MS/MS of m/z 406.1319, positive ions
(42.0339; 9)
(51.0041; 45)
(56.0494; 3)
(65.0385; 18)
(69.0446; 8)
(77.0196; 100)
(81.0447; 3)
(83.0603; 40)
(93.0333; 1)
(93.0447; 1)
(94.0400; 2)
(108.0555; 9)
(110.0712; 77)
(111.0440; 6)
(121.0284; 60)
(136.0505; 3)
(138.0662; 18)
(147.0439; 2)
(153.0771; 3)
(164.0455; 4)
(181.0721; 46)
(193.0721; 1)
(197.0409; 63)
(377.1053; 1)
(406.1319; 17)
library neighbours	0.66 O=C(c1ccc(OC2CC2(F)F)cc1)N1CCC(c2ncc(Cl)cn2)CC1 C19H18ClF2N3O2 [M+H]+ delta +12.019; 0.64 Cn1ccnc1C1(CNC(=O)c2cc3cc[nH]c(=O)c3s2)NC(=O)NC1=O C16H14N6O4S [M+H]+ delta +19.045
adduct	[M+H]+
neutral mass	405.1249
candidate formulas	C18H17F2N5O4 (-0.6 ppm), C15H21ClF5N3O2 (+0.9 ppm), C20H21ClFN3O3 (-2.3 ppm), C13H21ClFN9OS (-4.0 ppm), C14H24F4N3O2PS (-4.1 ppm); 75 CHNOPSFCl formulas within 5 ppm
formula	C18H17F2N5O4
fragments	197.0409 C10H7F2O2+, 181.0721 C7H9N4O2+, 121.0284 C7H5O2+, 110.0712 C5H8N3+, 77.0196 C3H3F2+
rdbe	12
groups	amide, imide, urea, benzene ring, imidazole
smiles	Cn1ccnc1C1(CNC(=O)c2ccc(OC3CC3(F)F)cc2)NC(=O)NC1=O
instrument	Orbitrap ID-X, MSn scans merged into one pseudo-MS2
collision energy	merged NCE 20/30/40/60
